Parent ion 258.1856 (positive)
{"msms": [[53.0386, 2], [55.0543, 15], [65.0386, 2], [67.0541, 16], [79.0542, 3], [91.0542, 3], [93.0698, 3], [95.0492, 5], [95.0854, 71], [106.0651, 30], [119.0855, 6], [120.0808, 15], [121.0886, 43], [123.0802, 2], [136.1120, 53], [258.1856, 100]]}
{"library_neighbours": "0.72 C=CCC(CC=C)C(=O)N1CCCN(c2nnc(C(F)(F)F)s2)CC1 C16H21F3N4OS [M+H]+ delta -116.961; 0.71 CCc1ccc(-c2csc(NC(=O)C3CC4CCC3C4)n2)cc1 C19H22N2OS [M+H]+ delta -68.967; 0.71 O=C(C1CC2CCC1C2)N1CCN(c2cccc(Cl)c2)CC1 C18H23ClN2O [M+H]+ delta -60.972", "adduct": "[M+H]+", "formula": "C17H23NO", "class": "Prenol lipids / Monoterpenoids", "smiles": "C1CC2CC1CC2C(=O)Nc1c(C)cc(C)cc1C", "instrument": "Orbitrap ID-X, MSn scans merged into one pseudo-MS2", "collision_energy": "stepped or merged NCE 20/40/45/60"}
